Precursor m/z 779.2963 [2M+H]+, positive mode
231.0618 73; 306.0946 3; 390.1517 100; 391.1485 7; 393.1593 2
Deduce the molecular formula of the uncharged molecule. C21H21F2NO4
Substructures: carboxylic acid; amide; benzene ring; aryl fluoride
Resolved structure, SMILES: Cc1cc(F)ccc1-c1ccc(C(=O)N(CC(=O)O)C2CCOCC2)cc1F
Instrument: Bruker timsTOF Pro 2
Which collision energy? stepped 20/40/60 eV
CCS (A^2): 268.0
